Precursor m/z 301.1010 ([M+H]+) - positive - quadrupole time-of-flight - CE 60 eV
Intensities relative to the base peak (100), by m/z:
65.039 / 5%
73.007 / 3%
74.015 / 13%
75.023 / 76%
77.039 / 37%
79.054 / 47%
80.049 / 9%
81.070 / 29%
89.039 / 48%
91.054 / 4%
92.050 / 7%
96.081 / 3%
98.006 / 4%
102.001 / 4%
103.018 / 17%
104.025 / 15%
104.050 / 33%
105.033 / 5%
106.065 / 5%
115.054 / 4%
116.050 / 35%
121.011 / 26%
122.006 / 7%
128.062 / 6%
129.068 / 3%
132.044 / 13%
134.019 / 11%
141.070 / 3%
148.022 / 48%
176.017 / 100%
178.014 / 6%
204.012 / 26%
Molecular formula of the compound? C16H16N2O2S. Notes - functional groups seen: amide, benzene ring, piperidine, pyrrolidine, thiazole. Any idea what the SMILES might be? O=C(c1cccc(Oc2nccs2)c1)N1CC2CCC1C2.
